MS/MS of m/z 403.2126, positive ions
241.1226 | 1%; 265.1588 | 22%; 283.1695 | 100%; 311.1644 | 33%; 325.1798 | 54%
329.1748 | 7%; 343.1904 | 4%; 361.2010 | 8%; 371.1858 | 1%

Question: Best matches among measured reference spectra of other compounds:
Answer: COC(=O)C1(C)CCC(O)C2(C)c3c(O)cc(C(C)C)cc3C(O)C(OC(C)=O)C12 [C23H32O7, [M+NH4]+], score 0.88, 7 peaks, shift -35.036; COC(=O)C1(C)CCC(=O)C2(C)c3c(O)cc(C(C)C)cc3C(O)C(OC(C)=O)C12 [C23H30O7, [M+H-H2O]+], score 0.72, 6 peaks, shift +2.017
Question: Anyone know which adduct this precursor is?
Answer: [M+H-H2O]+
Question: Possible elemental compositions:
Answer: C18H35F3O5S (+0.4 ppm), C21H37FO3S2 (-2.2 ppm), C23H32O7 (+2.6 ppm); 50 CHNOPSFCl formulas within 5 ppm
Question: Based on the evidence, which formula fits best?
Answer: C23H32O7
Question: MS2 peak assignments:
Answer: 361.2010 C21H29O5+, 343.1904 C21H27O4+, 329.1748 C20H25O4+, 325.1798 C21H25O3+, 311.1644 C20H23O3+, 283.1695 C19H23O2+, 265.1588 C19H21O+
Question: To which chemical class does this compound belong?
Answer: Lipids and lipid-like molecules > Prenol lipids > Diterpenoids
Question: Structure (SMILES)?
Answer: COC(=O)C1(C)CCC(O)C2(C)c3cc(O)c(C(C)C)cc3C(O)C(OC(C)=O)C12
Question: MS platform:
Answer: Orbitrap ID-X
Question: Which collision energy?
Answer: 15% (normalized)
